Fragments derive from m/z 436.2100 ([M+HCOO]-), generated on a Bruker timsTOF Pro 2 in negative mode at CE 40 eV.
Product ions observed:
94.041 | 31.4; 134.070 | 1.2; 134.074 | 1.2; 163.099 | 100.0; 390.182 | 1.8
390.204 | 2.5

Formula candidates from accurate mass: C21H25N7O (-0.7 ppm), C15H30ClF4N5 (-2.0 ppm), C13H29F4N7S (-6.0 ppm); 58 CHNOPSFCl formulas within 10 ppm. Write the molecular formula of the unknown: C21H25N7O. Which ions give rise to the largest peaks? 163.099 C8H11N4-; 94.041 C4H4N3-. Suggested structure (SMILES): CCc1c(NC(=O)N2CCN(c3cccnn3)CC2)cnn1-c1cccc(C)c1.
